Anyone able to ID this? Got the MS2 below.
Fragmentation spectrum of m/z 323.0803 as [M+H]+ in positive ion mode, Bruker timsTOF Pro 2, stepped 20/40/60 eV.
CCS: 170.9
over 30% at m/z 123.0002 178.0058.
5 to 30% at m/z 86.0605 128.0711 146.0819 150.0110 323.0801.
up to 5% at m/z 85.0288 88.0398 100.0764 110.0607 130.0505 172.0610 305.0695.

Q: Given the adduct [M+H]+, what is the neutral mass? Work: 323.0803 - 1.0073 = 322.0730 Da.
There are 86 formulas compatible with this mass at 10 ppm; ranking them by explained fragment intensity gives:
C15H15ClN2O4 +3.1 ppm, 100%
C14H15N2O5P +3.6 ppm, 100%
C12H17F2N2O2PS +4.3 ppm, 93%
C12H12FN6O2P -4.1 ppm, 90%
C11H8F2N8O2 -2.5 ppm, 85%
Both C15H15ClN2O4 and C14H15N2O5P annotate the same product ions, yet the formula is C15H15ClN2O4 (+3.1 ppm, RDBE 9).
Working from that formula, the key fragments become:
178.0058 C9H5ClNO+, loss of C6H11NO3
150.0110 C8H5ClN+, loss of C7H11NO4
146.0819 C6H12NO3+, loss of C9H4ClNO
128.0711 C6H10NO2+, loss of C9H6ClNO2
86.0605 C4H8NO+, loss of C11H8ClNO3
Observed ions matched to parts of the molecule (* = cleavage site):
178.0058 *C(=O)c1cc2cc(Cl)ccc2[nH]1
150.0110 *c1cc2cc(Cl)ccc2[nH]1
146.0819 *N1CCOC(CC(=O)O)C1
86.0605 *C1CN(*)CCO1
Solution: 2-[4-(5-chloro-1H-indole-2-carbonyl)morpholin-2-yl]acetic acid (C15H15ClN2O4), SMILES O=C(O)CC1CN(C(=O)c2cc3cc(Cl)ccc3[nH]2)CCO1.
